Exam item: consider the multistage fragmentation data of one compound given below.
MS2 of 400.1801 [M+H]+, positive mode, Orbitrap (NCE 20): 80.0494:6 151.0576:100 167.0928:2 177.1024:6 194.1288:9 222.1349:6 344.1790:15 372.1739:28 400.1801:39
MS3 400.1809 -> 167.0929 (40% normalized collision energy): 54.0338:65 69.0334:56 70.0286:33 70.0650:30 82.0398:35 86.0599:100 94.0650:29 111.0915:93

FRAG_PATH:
C20H26N5O2S+ -(C13H15NOS)-> C7H11N4O+
formula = C20H25N5O2S
smiles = O=C1CCCN1Cc1cn(C2CN(C(=O)C3(c4cccs4)CCCC3)C2)nn1
